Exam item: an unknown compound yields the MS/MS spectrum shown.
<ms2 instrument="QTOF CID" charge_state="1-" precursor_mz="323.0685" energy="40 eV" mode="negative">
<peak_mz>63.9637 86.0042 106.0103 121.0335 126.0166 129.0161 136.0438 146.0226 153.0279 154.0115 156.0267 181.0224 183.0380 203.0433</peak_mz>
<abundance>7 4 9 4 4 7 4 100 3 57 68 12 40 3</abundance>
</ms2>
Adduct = [M-H]-
Formula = C12H15F3N2O3S
Smiles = CCCCS(=O)(=O)NCC(=O)Nc1ccc(F)c(F)c1F
